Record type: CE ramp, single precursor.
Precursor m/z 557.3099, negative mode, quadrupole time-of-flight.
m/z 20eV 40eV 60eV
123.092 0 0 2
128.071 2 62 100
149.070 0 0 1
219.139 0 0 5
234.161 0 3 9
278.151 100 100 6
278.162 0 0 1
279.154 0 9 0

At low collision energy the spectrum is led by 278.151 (C14H20N3O3-); at high energy, 128.071 (C6H10NO2-) takes over.
What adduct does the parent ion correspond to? [2M-H]-. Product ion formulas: 278.151 C14H20N3O3-, 128.071 C6H10NO2-. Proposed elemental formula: C14H21N3O3. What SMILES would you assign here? Cc1nn(C)c(C)c1CC(=O)N1CCC(C(=O)O)CC1. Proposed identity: 1-[2-(1,3,5-trimethyl-1H-pyrazol-4-yl)acetyl]piperidine-4-carboxylic acid.
